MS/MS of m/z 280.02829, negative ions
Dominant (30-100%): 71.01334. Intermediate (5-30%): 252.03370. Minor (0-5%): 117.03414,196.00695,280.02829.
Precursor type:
[M-H]-
Formulas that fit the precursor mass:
C10H13F2NO2S2 (0.0 ppm), C12H11NO5S (-0.8 ppm), C8H7F4N5S (-0.9 ppm); 21 CHNOPSFCl formulas within 5 ppm
Assigned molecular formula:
C12H11NO5S
Which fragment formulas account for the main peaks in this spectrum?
252.03370 C11H10NO4S-, 71.01334 C3H3O2-
Neutral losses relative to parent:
CO (carbon monoxide) to 252.03370
Name:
1-(1-benzofuran-2-sulfonyl)azetidine-2-carboxylic acid
Report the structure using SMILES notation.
O=C(O)C1CCN1S(=O)(=O)c1cc2ccccc2o1
MS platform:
Orbitrap ID-X
CE:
stepped or merged NCE 15/20/60
